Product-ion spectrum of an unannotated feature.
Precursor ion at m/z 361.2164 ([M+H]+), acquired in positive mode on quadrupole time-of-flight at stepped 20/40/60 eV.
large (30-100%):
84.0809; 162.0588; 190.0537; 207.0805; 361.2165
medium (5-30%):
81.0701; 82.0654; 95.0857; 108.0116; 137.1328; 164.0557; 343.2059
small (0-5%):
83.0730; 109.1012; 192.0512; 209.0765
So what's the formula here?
C17H32N2O4S
Translate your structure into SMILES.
CC1CC(C)(C)CC(CO)(NC(=O)C2CCN(S(C)(=O)=O)CC2)C1
